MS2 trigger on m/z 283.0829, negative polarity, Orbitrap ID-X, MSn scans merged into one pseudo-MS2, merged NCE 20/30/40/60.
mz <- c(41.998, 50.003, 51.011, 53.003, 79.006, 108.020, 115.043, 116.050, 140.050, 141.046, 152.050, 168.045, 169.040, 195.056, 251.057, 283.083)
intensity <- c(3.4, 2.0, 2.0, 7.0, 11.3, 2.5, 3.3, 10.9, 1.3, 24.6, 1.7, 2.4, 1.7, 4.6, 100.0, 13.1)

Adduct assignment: [M-H]-. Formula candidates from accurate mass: C11H16ClF3N2O (-0.5 ppm), C8H13N8O2P (+0.9 ppm), C9H21ClN4S2 (+2.0 ppm), C13H16O7 (+2.0 ppm), C14H12N4O3 (-2.7 ppm); 15 CHNOPSFCl formulas within 5 ppm. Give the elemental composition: C14H12N4O3. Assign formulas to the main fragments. 251.057 C13H7N4O2-; 141.046 C9H5N2-; 79.006 C4HNO-. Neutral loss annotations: CH4O (methanol) to 251.057. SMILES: COC(=O)c1[nH]ncc1NC(=O)c1ccc2cc[nH]c2c1.
